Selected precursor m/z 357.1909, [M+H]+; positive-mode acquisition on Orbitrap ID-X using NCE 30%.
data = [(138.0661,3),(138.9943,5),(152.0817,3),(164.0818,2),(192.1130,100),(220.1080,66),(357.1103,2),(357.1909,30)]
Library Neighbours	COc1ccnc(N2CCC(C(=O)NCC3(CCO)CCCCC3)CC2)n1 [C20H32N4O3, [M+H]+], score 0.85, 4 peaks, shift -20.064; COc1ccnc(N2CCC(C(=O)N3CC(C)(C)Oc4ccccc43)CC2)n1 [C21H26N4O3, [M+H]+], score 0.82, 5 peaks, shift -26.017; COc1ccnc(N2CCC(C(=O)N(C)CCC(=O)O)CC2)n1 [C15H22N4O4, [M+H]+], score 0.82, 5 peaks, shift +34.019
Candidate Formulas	C14H25ClN8O (-1.0 ppm), C19H27ClF2N2 (+1.5 ppm), C19H24N4O3 (-3.4 ppm); 27 CHNOPSFCl formulas within 5 ppm
Formula	C19H24N4O3
Fragments	220.1080 C11H14N3O2+, 192.1130 C10H14N3O+, 138.0661 C6H8N3O+
Smiles	COc1ccc(C)cc1NC(=O)C1CCCN(c2ccc(=O)n(C)n2)C1
